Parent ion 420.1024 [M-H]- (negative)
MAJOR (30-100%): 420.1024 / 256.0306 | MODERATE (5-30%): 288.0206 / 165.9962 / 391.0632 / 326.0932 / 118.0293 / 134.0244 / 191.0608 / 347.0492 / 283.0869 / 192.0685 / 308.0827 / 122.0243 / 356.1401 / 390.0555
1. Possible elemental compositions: C22H19N3O4S (+0.1 ppm), C13H19F4N3O8 (-2.7 ppm), C19H26ClF2NOS2 (-3.7 ppm); 106 CHNOPSFCl formulas within 5 ppm
2. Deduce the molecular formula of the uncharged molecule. C22H19N3O4S
3. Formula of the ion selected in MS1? C22H18N3O4S-
4. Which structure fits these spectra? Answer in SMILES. O=S(=O)(Nc1cccc(C(=O)Nc2ccccc2OCC)c1)c1ccc(C#N)cc1
5. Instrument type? Orbitrap ID-X
6. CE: stepped or merged NCE 20/45/60
